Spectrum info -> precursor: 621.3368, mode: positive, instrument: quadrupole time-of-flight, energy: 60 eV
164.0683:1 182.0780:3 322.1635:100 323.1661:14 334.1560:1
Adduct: [2M+Na]+
Formula: C15H25NO5
Smiles: COCC1(C(=O)O)CCN(C(=O)CCC2CCC(C)O2)C1
Name: 3-(methoxymethyl)-1-[3-(5-methyloxolan-2-yl)propanoyl]pyrrolidine-3-carboxylic acid
